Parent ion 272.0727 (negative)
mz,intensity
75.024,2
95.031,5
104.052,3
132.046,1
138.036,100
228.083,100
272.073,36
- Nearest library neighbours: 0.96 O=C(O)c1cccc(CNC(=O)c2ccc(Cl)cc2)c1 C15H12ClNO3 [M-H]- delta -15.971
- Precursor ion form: [M-H]-
- Neutral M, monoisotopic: 273.0801
- Which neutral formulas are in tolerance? C15H12FNO3 (-0.5 ppm), C8H12FN7OS (-3.0 ppm), C9H17ClFNO5 (+7.5 ppm), C9H14F3NO5 (-8.9 ppm), C11H8FN7O (+9.3 ppm); 34 CHNOPSFCl formulas within 10 ppm
- Which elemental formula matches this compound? C15H12FNO3
- Loss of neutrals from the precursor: CO2 (carbon dioxide) to 228.083
- Substructure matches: carboxylic acid; amide; benzene ring; aryl fluoride
- Putative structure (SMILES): O=C(O)c1cccc(CNC(=O)c2cccc(F)c2)c1
- MS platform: Bruker timsTOF Pro 2
- CE: stepped 20/40/60 eV
- CCS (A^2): 172.1
